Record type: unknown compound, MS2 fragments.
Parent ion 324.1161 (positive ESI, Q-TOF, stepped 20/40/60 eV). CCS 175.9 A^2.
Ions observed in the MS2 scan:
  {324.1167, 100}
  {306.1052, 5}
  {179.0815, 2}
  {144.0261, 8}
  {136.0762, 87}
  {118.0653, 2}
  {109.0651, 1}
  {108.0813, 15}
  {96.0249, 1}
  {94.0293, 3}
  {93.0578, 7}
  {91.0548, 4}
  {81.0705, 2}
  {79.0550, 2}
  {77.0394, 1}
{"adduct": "[M+H]+", "neutral_mass": "323.1081", "neutral_losses": "H2O (water) to 306.1052", "formula": "C15H15F2N3O3", "rdbe": "9", "smiles": "Cc1c[nH]c(CNC(=O)c2ccc(OC(F)F)cn2)c(C)c1=O", "name": "5-(difluoromethoxy)-N-[(3,5-dimethyl-4-oxo-1,4-dihydropyridin-2-yl)methyl]pyridine-2-carboxamide"}
